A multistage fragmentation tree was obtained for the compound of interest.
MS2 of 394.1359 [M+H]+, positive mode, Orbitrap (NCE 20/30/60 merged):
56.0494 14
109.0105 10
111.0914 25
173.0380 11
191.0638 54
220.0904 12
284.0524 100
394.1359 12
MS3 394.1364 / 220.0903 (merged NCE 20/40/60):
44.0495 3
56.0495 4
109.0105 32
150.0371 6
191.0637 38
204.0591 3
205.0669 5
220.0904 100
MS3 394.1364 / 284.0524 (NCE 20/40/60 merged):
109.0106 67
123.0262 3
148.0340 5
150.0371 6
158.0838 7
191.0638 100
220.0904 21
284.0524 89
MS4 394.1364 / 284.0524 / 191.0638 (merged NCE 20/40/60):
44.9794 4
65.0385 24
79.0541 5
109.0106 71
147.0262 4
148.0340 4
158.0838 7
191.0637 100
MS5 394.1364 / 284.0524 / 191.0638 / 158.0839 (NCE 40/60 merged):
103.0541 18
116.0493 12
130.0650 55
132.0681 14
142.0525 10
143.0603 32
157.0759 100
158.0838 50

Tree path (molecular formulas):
C17H24N5O2S2+, minus C6H10N2O2S gives C11H14N3S+
C17H24N5O2S2+, minus C6H10N2 gives C11H14N3O2S2+, minus CH3NO2S gives C10H11N2S+, minus HS gives C10H10N2+
FORMULA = C17H23N5O2S2
SMILES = C(CNS(=O)(=O)c1c(C)nn(C)c1C)n1nc(C)c(-c2ccsc2)c1C
